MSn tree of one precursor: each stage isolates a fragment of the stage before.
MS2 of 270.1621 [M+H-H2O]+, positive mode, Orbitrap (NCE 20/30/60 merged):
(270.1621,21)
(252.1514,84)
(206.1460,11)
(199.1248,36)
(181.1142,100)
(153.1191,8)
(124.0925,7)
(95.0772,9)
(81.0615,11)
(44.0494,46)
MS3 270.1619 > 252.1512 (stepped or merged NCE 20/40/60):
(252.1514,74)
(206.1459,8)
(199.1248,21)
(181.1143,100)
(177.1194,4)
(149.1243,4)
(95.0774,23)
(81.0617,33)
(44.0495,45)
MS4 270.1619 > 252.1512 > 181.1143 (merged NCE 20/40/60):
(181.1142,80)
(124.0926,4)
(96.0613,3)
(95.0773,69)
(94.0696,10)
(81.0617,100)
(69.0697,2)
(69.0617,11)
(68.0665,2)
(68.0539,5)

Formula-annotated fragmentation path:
C11H21BN3O4+ -(H2O)-> C11H19BN3O3+ -(C3H5NO)-> C8H14BN2O2+
FORMULA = C11H22BN3O5
SMILES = CC(N)C(=O)N1CC(CCCB(O)O)C(N)(C(=O)O)C1
NAME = Numidargistat
